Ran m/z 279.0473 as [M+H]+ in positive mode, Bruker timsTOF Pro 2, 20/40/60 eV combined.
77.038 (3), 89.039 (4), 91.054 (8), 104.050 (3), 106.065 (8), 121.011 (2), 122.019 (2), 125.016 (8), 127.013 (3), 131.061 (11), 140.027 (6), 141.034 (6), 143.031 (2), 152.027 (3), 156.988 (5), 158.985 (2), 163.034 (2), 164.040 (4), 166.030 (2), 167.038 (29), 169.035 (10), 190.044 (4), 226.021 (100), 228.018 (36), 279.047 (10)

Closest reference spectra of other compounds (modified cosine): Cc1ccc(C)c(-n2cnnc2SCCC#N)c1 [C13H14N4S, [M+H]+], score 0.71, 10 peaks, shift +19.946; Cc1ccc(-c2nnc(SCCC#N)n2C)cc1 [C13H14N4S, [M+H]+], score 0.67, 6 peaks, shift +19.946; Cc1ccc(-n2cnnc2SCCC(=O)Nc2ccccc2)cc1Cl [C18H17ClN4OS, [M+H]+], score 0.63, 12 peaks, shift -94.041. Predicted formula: C12H11ClN4S. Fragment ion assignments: 226.021 C9H9ClN3S+, 125.016 C7H6Cl+, 91.054 C7H7+. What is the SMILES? Cc1ccc(-n2cnnc2SCCC#N)cc1Cl. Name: 3-{[4-(3-chloro-4-methylphenyl)-4H-1,2,4-triazol-3-yl]sulfanyl}propanenitrile.
